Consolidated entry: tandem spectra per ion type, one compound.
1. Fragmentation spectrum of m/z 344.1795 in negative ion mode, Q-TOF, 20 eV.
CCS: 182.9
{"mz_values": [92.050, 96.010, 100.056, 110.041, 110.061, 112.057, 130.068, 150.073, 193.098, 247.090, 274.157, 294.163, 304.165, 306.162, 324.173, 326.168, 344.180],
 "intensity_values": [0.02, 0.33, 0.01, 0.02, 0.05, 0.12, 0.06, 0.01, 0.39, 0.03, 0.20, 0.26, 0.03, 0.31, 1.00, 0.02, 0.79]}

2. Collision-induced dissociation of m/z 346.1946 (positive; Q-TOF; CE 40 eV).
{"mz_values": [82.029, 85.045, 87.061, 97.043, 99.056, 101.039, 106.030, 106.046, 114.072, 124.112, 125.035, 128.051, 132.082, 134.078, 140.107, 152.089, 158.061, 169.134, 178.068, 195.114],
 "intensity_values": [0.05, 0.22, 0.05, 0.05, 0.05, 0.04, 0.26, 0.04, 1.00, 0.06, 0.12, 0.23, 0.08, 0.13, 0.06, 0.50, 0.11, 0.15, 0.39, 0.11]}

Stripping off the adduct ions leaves 345.1868 from 344.1795 as [M-H]-; 345.1873 from 346.1946 as [M+H]+.
Formula	C16H25F2N3O3
Fragments	from the [M-H]- precursor, 324.173 C16H23FN3O3-, 306.162 C16H21FN3O2-, 294.163 C15H21FN3O2-, 193.098 C10H13N2O2-, 96.010 C4H2NO2-
Smiles	CCC(CC)c1cc(CNC(=O)N2CCC(F)(F)C(CO)C2)on1
Name	4,4-difluoro-3-(hydroxymethyl)-N-{[3-(pentan-3-yl)-1,2-oxazol-5-yl]methyl}piperidine-1-carboxamide
